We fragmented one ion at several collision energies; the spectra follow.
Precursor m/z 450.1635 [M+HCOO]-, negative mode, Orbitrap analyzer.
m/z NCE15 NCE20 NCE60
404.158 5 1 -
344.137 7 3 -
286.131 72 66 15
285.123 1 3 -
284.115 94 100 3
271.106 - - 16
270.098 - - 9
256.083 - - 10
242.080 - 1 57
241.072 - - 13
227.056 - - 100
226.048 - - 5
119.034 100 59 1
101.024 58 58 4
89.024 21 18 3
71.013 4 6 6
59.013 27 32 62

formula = C18H23N5O6
class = Pteridines and derivatives
name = Roseoflavin
smiles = Cc1cc2nc3c(=O)[nH]c(=O)nc-3n(CC(O)C(O)C(O)CO)c2cc1N(C)C
reported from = Streptomyces coelicolor, Streptomyces albidoflavus
